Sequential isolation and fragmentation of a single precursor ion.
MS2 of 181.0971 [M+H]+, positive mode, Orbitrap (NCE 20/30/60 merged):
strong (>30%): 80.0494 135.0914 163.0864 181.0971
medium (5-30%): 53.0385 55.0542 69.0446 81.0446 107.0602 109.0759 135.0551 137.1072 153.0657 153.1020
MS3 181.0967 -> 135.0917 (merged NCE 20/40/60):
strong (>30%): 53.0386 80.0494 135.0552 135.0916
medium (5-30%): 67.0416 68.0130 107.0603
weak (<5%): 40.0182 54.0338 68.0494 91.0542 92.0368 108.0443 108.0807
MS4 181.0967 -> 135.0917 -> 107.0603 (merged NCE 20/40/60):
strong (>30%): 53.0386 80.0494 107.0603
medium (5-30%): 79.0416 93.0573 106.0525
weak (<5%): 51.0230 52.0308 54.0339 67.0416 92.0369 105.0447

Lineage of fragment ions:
C9H13N2O2+ -(CH2O2)-> C8H11N2+ -(C2H4)-> C6H7N2+
Formula	C9H12N2O2
Smiles	CCn1cc(C(=O)O)c(C2CC2)n1
